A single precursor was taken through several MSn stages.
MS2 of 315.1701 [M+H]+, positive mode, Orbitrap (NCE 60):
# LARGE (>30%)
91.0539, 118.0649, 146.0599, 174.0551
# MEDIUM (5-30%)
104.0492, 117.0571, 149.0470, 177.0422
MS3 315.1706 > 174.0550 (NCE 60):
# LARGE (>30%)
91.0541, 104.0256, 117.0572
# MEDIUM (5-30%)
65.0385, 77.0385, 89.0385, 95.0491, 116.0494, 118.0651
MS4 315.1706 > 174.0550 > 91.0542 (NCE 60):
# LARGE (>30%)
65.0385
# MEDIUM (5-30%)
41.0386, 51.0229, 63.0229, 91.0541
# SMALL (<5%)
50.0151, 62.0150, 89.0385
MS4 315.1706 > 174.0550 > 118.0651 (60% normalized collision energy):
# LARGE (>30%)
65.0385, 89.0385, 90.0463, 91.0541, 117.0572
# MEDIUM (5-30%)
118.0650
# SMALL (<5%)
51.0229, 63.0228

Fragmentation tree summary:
C18H23N2O3+ -(C8H15NO)-> C10H8NO2+ -(C3HNO2)-> C7H7+
C18H23N2O3+ -(C8H15NO)-> C10H8NO2+ -(C2O2)-> C8H8N+
Formula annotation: C18H22N2O3. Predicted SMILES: c1(OC)c(C(=O)N2CCOCC2CC2CC2)[nH]c2ccccc12.
